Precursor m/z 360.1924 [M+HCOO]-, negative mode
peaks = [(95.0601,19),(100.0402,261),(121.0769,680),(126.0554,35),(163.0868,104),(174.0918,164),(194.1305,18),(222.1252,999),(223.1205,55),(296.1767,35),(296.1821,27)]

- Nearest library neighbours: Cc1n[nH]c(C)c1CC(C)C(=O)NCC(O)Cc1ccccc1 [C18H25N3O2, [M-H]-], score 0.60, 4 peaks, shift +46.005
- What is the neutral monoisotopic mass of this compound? 315.1947
- Formula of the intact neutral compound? C18H25N3O2
- Main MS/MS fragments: 222.1252 C11H16N3O2-; 174.0918 C11H12NO-; 163.0868 C9H11N2O-; 121.0769 C7H9N2-; 100.0402 C4H6NO2-
- Groups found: amide, alcohol, benzene ring, pyrazole
- What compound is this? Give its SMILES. Cc1n[nH]c(C)c1C(C)CC(=O)NCC(O)Cc1ccccc1
- Instrument: Bruker timsTOF Pro 2
- CE: 40 eV
- Collision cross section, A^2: 184.6
